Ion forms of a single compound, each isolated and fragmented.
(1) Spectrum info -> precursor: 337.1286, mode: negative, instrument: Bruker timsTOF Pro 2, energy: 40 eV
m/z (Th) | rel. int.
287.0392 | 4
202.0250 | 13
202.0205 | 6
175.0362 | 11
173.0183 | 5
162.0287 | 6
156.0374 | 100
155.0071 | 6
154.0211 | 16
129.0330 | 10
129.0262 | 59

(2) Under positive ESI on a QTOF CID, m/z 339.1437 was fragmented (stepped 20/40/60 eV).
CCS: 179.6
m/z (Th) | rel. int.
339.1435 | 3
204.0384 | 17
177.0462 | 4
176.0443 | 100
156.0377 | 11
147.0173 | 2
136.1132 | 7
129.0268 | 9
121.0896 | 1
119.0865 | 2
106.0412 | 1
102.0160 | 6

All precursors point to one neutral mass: 338.1359 from 337.1286 as [M-H]-; 338.1364 from 339.1437 as [M+H]+.
{"formula": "C16H17F3N4O", "fragments": "from the [M+H]+ precursor, 204.0384 C7H5F3N3O+, 176.0443 C6H5F3N3+", "smiles": "Cc1cc(C)c(NC(=O)CNc2nccc(C(F)(F)F)n2)c(C)c1"}
